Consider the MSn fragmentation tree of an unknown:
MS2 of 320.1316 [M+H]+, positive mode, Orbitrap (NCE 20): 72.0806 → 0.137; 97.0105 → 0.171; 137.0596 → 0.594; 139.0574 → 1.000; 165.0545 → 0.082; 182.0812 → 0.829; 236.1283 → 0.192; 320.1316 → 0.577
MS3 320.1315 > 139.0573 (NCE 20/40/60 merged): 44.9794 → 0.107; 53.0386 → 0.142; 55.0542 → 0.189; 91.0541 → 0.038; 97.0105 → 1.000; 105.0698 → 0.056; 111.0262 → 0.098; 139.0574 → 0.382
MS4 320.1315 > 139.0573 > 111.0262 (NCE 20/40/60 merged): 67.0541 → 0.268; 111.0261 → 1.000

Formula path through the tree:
C17H22NO3S+ -(C9H11NO3)-> C8H11S+ -(C2H4)-> C6H7S+
Deduce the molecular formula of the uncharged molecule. C17H21NO3S
Tentative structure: COc1ccc(OCC(=O)NCC(C)(C)c2ccsc2)cc1
